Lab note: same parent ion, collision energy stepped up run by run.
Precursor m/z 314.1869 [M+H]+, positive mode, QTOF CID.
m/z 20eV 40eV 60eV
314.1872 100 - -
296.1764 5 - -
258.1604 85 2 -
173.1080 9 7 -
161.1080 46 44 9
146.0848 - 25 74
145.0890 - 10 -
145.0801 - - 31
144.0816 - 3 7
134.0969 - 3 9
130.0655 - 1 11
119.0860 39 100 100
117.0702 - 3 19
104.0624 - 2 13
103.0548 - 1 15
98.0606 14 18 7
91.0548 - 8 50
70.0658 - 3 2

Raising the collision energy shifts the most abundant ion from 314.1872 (C18H24N3O2+) to 119.0860 (C9H11+).
Fragments: 258.1604 C15H20N3O+; 161.1080 C10H13N2+; 146.0848 C9H10N2+; 119.0860 C9H11+; 117.0702 C9H9+; 104.0624 C8H8+; 103.0548 C8H7+; 98.0606 C5H8NO+
Formula: C18H23N3O2
Smiles: CCC(=O)N1CCC(c2nc(Cc3cc(C)cc(C)c3)no2)C1
Name: 1-(3-{3-[(3,5-dimethylphenyl)methyl]-1,2,4-oxadiazol-5-yl}pyrrolidin-1-yl)propan-1-one
